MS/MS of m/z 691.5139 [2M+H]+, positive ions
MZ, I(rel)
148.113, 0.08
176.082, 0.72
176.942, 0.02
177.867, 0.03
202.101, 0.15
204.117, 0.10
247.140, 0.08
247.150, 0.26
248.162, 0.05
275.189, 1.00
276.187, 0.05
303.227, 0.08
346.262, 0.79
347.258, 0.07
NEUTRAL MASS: 345.2529
FORMULA: C19H31N5O
SMILES: CCN1CCN(c2cc(CNC(=O)NC3CCCC3C)ccn2)CC1
INSTRUMENT: Bruker timsTOF Pro 2
COLLISION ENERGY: 60 eV
CCS: 267.0
